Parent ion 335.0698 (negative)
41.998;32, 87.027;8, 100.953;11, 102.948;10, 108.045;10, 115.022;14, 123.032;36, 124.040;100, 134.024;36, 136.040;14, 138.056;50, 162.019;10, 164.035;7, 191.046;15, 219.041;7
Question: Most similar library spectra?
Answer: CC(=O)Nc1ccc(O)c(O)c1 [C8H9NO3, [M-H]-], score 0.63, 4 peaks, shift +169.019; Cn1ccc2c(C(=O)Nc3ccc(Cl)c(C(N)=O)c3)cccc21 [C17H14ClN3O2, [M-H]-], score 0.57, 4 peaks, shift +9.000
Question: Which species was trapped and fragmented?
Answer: [M-H]-
Question: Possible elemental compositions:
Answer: C8H11ClF2N10O (-0.9 ppm), C9H19Cl2FN4O4 (+1.0 ppm), C13H18FO7P (-1.0 ppm), C16H17O6P (+2.4 ppm), C15H16N2O5S (-2.7 ppm); 51 CHNOPSFCl formulas within 5 ppm
Question: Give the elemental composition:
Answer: C15H16N2O5S
Question: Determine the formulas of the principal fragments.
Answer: 138.056 C7H8NO2-; 134.024 C7H4NO2-; 124.040 C6H6NO2-
Question: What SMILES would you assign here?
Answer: CC1SC(C)C(=O)N(CC(=O)Nc2ccc3c(c2)OCO3)C1=O
Question: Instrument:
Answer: Orbitrap ID-X
Question: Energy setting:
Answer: NCE 60%
